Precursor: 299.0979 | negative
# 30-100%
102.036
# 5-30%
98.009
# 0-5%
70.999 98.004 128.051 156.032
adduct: [M-H]-
formula: C15H16N4OS
rdbe: 10
smiles: Cc1csc(CNC(=O)NC(C)c2ccc(C#N)cc2)n1
instrument: Bruker timsTOF Pro 2
collision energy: 60 eV
ccs: 175.6
